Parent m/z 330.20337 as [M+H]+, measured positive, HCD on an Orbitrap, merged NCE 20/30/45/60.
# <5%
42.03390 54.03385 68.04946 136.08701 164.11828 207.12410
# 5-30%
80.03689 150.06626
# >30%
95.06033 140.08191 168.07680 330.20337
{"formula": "C16H23N7O", "smiles": "CCn1cnnc1C1CCCN(C(=O)c2cnc(N(C)C)cn2)C1"}
